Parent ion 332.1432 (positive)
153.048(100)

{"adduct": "[M+H]+", "neutral_mass": "331.1354", "formula": "C17H21N3O2S", "precursor_ion": "C17H22N3O2S+", "fragments": "153.048 C7H9N2S+", "smiles": "O=C(NCC(O)Cc1ccccc1)C1CCCN1c1nccs1", "name": "N-(2-hydroxy-3-phenylpropyl)-1-(1,3-thiazol-2-yl)pyrrolidine-2-carboxamide", "instrument": "Bruker timsTOF Pro 2", "collision_energy": "40 eV", "ccs": "177.4"}
